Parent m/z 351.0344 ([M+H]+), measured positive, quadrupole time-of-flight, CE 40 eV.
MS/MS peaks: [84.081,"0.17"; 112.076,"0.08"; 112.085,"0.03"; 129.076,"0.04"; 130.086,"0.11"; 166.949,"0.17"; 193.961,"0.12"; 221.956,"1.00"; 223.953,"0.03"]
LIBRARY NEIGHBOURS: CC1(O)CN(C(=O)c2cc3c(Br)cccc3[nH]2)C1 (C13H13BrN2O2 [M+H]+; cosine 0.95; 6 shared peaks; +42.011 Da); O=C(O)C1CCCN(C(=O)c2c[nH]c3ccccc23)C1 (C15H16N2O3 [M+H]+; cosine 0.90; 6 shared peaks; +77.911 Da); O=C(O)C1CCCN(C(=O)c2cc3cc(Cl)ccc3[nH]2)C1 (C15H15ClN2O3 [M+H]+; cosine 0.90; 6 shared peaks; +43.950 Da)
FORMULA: C15H15BrN2O3
FRAGMENTS: 221.956 C9H5BrNO+; 193.961 C8H5BrN+; 130.086 C6H12NO2+; 112.076 C6H10NO+; 84.081 C5H10N+
RDBE: 9
SMILES: CC1(C(=O)O)CCN(C(=O)c2cc3ccc(Br)cc3[nH]2)C1
